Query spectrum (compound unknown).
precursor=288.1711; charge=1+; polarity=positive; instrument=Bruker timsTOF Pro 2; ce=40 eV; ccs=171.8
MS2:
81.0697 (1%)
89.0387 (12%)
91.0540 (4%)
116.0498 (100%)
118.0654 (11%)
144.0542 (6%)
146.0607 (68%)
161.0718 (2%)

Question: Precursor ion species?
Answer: [M+H]+
Question: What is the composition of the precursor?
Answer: C16H22N3O2+
Question: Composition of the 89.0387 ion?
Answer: C7H5+
Question: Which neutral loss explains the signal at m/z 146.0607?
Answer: C7H14N2O
Question: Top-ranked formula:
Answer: C16H21N3O2
Question: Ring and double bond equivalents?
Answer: 8
Question: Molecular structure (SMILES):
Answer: c1(CNC2CCCCC2C(N)=O)cc(C#N)ccc1OC
Question: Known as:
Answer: 2-{[(5-cyano-2-methoxyphenyl)methyl]amino}cyclohexane-1-carboxamide
